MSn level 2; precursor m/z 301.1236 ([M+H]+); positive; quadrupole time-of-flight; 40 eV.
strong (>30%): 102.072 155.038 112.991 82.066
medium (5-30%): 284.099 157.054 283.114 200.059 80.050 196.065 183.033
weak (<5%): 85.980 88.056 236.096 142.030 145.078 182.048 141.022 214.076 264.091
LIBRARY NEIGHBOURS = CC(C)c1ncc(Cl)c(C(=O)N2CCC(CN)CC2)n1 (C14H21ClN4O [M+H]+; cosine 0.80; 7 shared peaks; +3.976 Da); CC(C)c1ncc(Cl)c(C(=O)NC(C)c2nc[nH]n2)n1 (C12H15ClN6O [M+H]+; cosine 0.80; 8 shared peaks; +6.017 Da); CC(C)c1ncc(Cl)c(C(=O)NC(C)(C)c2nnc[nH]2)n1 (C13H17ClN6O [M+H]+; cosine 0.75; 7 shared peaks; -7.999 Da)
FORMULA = C13H18ClFN4O
PRECURSOR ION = C13H19ClFN4O+
FRAGMENTS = 284.099 C13H16ClFN3O+; 283.114 C13H17ClFN4+; 200.059 C8H11ClN3O+; 102.072 C5H9FN+; 82.066 C5H8N+
SMILES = CC(C)c1ncc(Cl)c(C(=O)NCC2CC(F)CN2)n1
